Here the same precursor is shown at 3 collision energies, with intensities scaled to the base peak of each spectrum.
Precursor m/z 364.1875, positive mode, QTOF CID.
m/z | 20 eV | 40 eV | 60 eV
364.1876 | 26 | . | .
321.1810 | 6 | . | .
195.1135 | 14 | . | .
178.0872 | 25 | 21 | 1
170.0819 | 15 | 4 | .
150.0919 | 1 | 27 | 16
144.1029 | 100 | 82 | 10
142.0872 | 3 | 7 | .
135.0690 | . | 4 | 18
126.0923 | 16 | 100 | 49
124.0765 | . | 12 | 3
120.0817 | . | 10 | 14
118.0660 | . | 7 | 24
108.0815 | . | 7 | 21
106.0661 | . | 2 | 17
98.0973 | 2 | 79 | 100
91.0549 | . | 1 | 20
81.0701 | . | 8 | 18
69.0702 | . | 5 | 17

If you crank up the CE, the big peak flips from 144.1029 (C7H14NO2+) to 98.0973 (C6H12N+).
Q: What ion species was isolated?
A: [M+H]+
Q: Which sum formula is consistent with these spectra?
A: C18H25N3O5
Q: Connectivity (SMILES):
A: COCC(=O)Nc1cccc(CNC(=O)N2CCC(C(=O)O)C(C)C2)c1
Q: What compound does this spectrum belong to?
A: 1-({[3-(2-methoxyacetamido)phenyl]methyl}carbamoyl)-3-methylpiperidine-4-carboxylic acid
